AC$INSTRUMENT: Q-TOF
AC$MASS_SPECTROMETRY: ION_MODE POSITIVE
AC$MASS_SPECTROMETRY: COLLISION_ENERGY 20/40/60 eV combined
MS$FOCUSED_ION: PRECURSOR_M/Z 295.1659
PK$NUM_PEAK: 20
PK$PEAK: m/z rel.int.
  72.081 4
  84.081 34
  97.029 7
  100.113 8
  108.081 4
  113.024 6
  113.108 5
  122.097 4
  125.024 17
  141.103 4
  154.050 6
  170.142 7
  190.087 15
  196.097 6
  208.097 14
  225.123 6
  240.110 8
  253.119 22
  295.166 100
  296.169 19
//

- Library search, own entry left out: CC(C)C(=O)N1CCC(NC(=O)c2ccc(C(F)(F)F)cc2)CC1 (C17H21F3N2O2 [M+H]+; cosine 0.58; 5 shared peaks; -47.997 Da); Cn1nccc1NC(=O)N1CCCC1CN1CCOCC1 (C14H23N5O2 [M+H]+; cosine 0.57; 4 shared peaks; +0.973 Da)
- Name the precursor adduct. [M+H]+
- Which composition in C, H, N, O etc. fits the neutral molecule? C15H22N2O4
- What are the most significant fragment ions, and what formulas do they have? 253.119 C12H17N2O4+; 240.110 C11H16N2O4+; 208.097 C11H14NO3+; 190.087 C11H12NO2+; 170.142 C9H18N2O+; 125.024 C6H5O3+; 100.113 C6H14N+; 84.081 C5H10N+
- What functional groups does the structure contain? lactam, tertiary amine, piperazine
- 2D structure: CC(C)N1C(=O)CN(Cc2cc(=O)c(O)co2)CC1(C)C
